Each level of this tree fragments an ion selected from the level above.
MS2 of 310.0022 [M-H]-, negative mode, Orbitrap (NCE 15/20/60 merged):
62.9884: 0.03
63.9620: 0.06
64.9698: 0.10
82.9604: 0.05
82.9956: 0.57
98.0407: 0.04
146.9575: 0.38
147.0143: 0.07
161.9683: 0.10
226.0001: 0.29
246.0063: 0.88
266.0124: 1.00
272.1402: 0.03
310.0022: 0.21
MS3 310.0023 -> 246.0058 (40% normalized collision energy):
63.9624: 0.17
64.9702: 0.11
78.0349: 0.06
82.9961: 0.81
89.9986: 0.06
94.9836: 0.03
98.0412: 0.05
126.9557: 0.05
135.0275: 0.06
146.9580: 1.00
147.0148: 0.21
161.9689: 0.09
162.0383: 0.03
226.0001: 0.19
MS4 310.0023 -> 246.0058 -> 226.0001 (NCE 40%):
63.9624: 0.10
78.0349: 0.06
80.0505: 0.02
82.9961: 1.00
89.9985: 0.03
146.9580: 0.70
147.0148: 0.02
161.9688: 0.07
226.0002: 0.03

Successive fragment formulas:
C10H10F2NO4S2- -(CHFO2)-> C9H9FNO2S2- -(FH)-> C9H8NO2S2-
{"formula": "C10H11F2NO4S2", "smiles": "N1(S(=O)(=O)c2ccsc2)CCC(F)(F)C(C(=O)O)C1"}
